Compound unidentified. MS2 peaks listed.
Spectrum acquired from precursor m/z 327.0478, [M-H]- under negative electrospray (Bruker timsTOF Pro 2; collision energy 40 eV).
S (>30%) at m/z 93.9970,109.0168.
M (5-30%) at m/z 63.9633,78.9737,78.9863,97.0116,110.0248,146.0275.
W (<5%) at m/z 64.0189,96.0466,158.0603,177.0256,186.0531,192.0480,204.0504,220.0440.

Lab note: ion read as [M-H]-, so M = 327.0478 + 1.0073 = 328.0551 Da.
Entry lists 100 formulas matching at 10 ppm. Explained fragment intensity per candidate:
C13H16N2O4S2 -0.2 ppm, 100%
C11H10F2N6O2S -1.0 ppm, 100%
C12H14FN4O2PS -2.5 ppm, 100%
C8H11F3N6O3S -4.5 ppm, 100%
Result: C13H16N2O4S2 (-0.2 ppm, RDBE 7). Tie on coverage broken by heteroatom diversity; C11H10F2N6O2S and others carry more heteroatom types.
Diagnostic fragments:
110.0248 C5H4NO2-, loss of C8H11NO2S2
93.9970 CH4NO2S-, loss of C12H11NO2S
78.9863 CH3O2S-, loss of C12H12N2O2S
78.9737 HNO2S-, loss of C13H14NO2S
63.9633 O2S-, loss of C13H15N2O2S
Cleavage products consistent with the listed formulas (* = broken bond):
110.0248 *NC(=O)c1ccc(*)o1
93.9970 *NS(C)(=O)=O
78.9863 *S(C)(=O)=O
78.9737 *NS(*)(=O)=O
Identified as Cc1ccc(CNC(=O)c2ccc(CNS(C)(=O)=O)o2)s1 (molecular formula C13H16N2O4S2).
A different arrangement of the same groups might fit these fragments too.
